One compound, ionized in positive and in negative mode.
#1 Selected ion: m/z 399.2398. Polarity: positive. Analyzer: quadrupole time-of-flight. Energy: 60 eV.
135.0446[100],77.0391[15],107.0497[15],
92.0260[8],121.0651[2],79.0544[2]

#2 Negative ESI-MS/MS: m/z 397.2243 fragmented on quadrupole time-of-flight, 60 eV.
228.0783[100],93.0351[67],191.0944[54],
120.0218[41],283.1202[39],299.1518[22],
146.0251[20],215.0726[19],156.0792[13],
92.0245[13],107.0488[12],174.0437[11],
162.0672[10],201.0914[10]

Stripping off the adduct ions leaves 398.2325 from 399.2398 as [M+H]+; 398.2316 from 397.2243 as [M-H]-.
- Give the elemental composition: C22H30N4O3
- Top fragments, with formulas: from the [M+H]+ precursor, 135.0446 C8H7O2+, 107.0497 C7H7O+, 92.0260 C4H2N3+, 77.0391 C6H5+
- Resolved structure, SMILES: COc1ccc(C(=O)Nc2c[nH]nc2C2CCCN(C(=O)CCC(C)C)C2)cc1
- Structure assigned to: 4-methoxy-N-{3-[1-(4-methylpentanoyl)piperidin-3-yl]-1H-pyrazol-4-yl}benzamide
